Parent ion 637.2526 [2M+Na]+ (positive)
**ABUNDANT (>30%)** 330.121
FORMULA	C18H17N3O2
INSTRUMENT	Bruker timsTOF Pro 2
COLLISION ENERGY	stepped 20/40/60 eV
CCS	264.3
